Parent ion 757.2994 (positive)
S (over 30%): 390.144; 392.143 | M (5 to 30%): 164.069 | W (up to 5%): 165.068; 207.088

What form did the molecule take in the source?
[2M+Na]+
What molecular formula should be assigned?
C19H26ClNO4
Major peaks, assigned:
390.144 C19H26ClNNaO4+; 164.069 C7H11NNaO2+
Putative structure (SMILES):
C(C)(C)c1cc(OCC(=O)N2CCC(C(=O)OC)CC2)c(C)cc1Cl
Which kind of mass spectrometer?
Bruker timsTOF Pro 2
Energy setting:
60 eV
CCS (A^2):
279.0
